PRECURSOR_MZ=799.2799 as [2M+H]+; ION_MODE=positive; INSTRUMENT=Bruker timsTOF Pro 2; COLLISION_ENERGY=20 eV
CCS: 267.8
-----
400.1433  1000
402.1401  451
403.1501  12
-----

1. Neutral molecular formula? C21H22ClN3O3
2. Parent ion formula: C42H45Cl2N6O6+
